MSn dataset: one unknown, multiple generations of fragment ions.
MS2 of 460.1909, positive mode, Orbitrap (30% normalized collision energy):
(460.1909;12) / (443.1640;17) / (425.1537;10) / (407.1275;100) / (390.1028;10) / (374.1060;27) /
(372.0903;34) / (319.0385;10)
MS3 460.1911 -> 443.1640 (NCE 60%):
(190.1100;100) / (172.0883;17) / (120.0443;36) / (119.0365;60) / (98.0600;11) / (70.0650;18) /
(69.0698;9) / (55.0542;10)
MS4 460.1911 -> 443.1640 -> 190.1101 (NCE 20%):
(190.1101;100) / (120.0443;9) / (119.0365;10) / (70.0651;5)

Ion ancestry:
C23H30N3O5S+ -(H3N)-> C23H27N2O5S+ -(C12H13O4S)-> C11H14N2O+
In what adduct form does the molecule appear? [M+H]+
Chemical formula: C23H29N3O5S
Output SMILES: CC(C)CCOc1ccc(S(=O)(=O)Nc2ccc(C(=O)N3CCCC3)cc2)cc1C(N)=O
